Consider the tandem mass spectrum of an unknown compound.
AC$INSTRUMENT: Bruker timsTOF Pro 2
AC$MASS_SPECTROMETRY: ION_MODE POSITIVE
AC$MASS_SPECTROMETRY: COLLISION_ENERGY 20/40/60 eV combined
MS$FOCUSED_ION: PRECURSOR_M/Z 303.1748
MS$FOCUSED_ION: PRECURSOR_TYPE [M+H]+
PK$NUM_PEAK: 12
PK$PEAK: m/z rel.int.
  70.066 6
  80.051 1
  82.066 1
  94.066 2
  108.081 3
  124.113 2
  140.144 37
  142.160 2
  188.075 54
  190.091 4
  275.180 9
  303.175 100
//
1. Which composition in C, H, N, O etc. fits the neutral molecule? C14H26N2O3S
2. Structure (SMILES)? N1(C2CCCN(CC(C)(C)C)C2=O)CCS(=O)(=O)CC1
